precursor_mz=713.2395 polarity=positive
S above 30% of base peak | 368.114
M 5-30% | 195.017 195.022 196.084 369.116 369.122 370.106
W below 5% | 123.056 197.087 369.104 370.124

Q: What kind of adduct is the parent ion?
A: [2M+Na]+
Q: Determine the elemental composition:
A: C16H19N5O2S
Q: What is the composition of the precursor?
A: C32H38N10NaO4S2+
Q: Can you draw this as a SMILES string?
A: c1cccc(CC)c1-n1cnnc1SCC(=O)NC1CNC(=O)C1
Q: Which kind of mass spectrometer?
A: Bruker timsTOF Pro 2
Q: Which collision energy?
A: 60 eV
Q: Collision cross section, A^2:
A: 260.1
